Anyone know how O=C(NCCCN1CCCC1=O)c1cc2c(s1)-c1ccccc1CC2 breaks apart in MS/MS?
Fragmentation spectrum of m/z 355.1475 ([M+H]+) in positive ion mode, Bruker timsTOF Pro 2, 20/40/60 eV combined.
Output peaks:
mz <- c(98.0607, 125.1083, 126.0929, 141.0708, 152.0630, 169.0982, 184.0350, 185.0428, 213.0380, 355.1481)
height <- c(4, 5, 9, 23, 12, 29, 6, 12, 100, 8)
ann <- c("C5H8NO+", "C7H13N2+", "C7H12NO+", NA, NA, "C8H13N2O2+", "C12H8S+", "C12H9S+", "C13H9OS+", "C20H23N2O2S+")
